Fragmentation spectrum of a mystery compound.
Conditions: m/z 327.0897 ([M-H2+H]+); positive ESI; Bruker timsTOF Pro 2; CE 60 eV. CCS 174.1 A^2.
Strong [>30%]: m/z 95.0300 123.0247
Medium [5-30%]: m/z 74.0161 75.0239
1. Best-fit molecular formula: C15H18ClFN2O3
2. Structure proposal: O=C(O)CCCN1CCN(C(=O)c2c(F)cccc2Cl)CC1
3. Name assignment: 4-[4-(2-chloro-6-fluorobenzoyl)piperazin-1-yl]butanoic acid
